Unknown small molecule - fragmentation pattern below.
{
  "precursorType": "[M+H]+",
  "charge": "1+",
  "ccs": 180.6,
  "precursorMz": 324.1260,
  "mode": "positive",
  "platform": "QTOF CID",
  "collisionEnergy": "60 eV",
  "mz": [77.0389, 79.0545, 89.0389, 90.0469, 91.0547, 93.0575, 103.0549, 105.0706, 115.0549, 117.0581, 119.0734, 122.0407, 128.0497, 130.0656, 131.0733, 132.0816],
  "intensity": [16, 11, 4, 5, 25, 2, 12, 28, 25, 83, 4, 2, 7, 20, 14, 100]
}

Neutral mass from [M+H]+: 324.1260 - 1.0073 = 323.1187 Da.
Taking C17H14FN5O from the 46 candidates at 10 ppm (+1.5 ppm error, RDBE 13).
Candidate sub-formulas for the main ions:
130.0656 C9H8N+, loss of C8H7FN4O
128.0497 C9H6N+, loss of C8H9FN4O
91.0547 C7H7+, loss of C10H8FN5O; benzyl/tropylium
79.0545 C6H7+, loss of C11H8FN5O
77.0389 C6H5+, loss of C11H10FN5O; phenyl
Substructures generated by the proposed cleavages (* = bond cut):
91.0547 *Cc1ccccc1*
What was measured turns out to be O=C(Cn1nnc(-c2cccc(F)c2)n1)N1CCc2ccccc21, i.e. C17H14FN5O.
